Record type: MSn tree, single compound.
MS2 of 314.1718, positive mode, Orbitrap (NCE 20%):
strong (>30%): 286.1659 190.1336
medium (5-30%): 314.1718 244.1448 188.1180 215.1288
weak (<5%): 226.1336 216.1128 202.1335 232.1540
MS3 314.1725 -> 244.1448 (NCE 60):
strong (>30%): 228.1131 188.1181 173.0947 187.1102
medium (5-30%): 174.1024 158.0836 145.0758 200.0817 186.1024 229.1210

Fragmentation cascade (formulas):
C15H20N7O+ -(CH2N4)-> C14H18N3O+
1. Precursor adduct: [M+H]+
2. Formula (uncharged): C15H19N7O
3. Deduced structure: CC(C)c1nc2cc(NC(=O)CCn3cnnn3)ccc2n1C
